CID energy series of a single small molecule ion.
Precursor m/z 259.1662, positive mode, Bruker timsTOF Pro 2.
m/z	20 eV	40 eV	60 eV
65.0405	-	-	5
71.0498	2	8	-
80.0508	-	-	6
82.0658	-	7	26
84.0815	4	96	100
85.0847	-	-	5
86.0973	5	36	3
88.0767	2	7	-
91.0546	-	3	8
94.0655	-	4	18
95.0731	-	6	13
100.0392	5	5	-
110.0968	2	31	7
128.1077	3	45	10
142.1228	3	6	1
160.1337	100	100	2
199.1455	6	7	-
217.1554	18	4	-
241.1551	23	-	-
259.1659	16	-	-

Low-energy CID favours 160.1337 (C8H18NO2+), whereas high-energy CID favours 84.0815 (C5H10N+).
- Precursor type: [M+H]+
- Best-fit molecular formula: C12H22N2O4
- Structural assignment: COCC1CN(C(=O)CNC(C)=O)CC(C)(C)O1
- Which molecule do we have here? N-{2-[6-(methoxymethyl)-2,2-dimethylmorpholin-4-yl]-2-oxoethyl}acetamide
